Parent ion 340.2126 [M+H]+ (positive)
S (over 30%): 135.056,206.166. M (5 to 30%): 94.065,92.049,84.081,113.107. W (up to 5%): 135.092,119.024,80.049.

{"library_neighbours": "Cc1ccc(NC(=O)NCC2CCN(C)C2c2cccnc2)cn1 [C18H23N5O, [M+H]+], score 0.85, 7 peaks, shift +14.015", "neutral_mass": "339.2059", "candidate_formulas": "C19H33NS2 (-0.3 ppm), C19H25N5O (-1.7 ppm), C17H30N3O2P (-6.6 ppm), C18H30ClN3O (-7.1 ppm), C14H31FN3O3P (-10.0 ppm); 21 CHNOPSFCl formulas within 10 ppm", "formula": "C19H25N5O", "name": "3-({methyl[(pyridin-3-yl)methyl]amino}methyl)-N-(2-methylpyridin-4-yl)pyrrolidine-1-carboxamide", "smiles": "Cc1cc(NC(=O)N2CCC(CN(C)Cc3cccnc3)C2)ccn1", "instrument": "Bruker timsTOF Pro 2", "collision_energy": "20/40/60 eV combined", "ccs": "180.5"}
